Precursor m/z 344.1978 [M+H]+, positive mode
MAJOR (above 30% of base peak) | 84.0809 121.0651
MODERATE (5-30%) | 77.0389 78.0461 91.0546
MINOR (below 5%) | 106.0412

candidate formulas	C18H30ClNO3 (-2.6 ppm), C19H25N3O3 (+2.7 ppm), C10H30N7O2PS (-4.1 ppm), C15H31ClFNO4 (-5.9 ppm), C16H26F5NO (-8.5 ppm); 40 CHNOPSFCl formulas within 10 ppm
formula	C19H25N3O3
fragments	121.0651 C8H9O+, 91.0546 C7H7+, 84.0809 C5H10N+
diagnostic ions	121.0651 = methoxybenzyl, 91.0546 = benzyl/tropylium, 84.0809 = tetrahydropyridinium (piperidine type), 77.0389 = phenyl
smiles	COc1ccc(CC(C)C(=O)N2CCCCC2c2noc(C)n2)cc1
name	3-(4-methoxyphenyl)-2-methyl-1-[2-(5-methyl-1,2,4-oxadiazol-3-yl)piperidin-1-yl]propan-1-one
instrument	Bruker timsTOF Pro 2
collision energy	60 eV
ccs	177.1
